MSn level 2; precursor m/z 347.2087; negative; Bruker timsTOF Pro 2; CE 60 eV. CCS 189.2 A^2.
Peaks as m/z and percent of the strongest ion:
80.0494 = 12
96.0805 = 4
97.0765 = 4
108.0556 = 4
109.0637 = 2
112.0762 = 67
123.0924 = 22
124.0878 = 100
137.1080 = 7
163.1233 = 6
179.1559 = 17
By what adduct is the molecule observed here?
[M-H]-
Provide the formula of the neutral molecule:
C18H28N4O3
In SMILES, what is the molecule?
CC(C)(C)c1cn(C2CC(C(=O)O)CC2NC(=O)C2CCCC2)nn1
